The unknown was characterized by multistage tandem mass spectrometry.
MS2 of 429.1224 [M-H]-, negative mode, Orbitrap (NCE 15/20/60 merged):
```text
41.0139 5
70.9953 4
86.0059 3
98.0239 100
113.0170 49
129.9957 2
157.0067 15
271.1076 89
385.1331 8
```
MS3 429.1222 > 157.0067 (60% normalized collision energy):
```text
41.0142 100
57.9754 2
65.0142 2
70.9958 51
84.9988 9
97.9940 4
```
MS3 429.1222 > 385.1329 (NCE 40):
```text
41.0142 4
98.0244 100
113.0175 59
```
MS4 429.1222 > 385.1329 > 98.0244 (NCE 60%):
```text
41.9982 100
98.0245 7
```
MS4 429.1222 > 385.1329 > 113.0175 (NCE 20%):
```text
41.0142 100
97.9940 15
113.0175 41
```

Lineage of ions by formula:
C20H21N4O5S- -(CO2)-> C19H21N4O3S- -(C15H17N3OS)-> C4H4NO2-
C20H21N4O5S- -(CO2)-> C19H21N4O3S- -(C15H16N2O3)-> C4H5N2S-
- Formula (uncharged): C20H22N4O5S
- 2D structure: COc1ccc2[nH]cc(CCNC(=O)c3sc(NC(=O)CCC(=O)O)nc3C)c2c1
- What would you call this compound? EiM08-26631
